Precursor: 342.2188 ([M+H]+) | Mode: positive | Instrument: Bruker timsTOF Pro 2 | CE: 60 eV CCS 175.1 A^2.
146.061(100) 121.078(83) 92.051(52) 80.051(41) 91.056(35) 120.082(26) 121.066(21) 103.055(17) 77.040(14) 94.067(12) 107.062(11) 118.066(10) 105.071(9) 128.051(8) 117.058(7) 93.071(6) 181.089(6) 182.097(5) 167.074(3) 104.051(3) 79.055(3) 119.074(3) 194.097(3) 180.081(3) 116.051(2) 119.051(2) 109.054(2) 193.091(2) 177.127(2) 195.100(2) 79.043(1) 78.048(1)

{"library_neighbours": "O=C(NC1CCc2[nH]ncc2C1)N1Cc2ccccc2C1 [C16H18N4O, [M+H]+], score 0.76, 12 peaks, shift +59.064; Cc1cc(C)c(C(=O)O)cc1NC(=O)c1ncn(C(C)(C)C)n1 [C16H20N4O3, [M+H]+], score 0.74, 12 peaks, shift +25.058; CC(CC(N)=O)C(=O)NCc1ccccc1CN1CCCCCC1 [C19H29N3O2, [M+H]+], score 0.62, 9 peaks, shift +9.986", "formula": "C20H27N3O2", "fragments": "146.061 C9H8NO+; 121.078 C7H9N2+; 92.051 C6H6N+", "smiles": "CN(Cc1ccncc1)C(=O)NCc1cccc(COC(C)(C)C)c1"}
